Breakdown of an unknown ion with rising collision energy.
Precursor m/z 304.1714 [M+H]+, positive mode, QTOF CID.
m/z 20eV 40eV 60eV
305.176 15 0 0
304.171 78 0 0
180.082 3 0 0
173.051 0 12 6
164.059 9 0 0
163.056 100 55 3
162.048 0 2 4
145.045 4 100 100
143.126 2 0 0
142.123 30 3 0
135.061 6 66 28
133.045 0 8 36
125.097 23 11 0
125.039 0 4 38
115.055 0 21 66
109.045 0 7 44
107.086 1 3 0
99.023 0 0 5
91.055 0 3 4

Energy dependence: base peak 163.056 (C10H8FO+) at low CE -> 145.045 (C10H6F+) at high CE.
Top-ranked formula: C18H22FNO2. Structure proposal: CC1(C)C(NC(=O)C2CC2c2ccc(F)cc2)C2CCOC21.
